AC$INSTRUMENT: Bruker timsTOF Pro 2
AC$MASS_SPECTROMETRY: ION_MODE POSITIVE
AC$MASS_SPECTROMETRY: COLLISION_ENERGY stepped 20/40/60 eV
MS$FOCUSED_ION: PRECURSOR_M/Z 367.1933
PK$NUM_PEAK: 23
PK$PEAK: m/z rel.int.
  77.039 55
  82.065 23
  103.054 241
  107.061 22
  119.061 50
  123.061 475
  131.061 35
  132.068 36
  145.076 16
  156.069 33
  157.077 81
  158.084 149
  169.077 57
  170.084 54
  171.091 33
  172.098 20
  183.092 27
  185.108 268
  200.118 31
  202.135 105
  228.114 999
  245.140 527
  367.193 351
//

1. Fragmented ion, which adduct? [M+H]+
2. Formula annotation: C21H23FN4O
3. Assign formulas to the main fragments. 245.140 C13H17N4O+, 228.114 C13H14N3O+, 123.061 C8H8F+
4. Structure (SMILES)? CC(NC(=O)N1CCC(c2nc3ccccc3[nH]2)CC1)c1ccc(F)cc1
